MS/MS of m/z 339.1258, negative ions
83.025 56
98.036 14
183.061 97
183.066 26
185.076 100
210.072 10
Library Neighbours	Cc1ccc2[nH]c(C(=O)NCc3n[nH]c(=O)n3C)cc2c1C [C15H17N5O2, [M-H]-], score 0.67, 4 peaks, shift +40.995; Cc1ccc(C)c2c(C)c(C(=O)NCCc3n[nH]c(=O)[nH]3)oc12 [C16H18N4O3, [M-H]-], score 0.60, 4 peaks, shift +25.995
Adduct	[M-H]-
Formula	C18H17FN4O2
Fragments	185.076 C13H10F-; 183.061 C13H8F-; 83.025 C3H3N2O-
Smiles	Cc1nc(CNC(=O)NC(c2ccccc2)c2cccc(F)c2)no1
Instrument	Bruker timsTOF Pro 2
Collision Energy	60 eV
Ccs	184.0
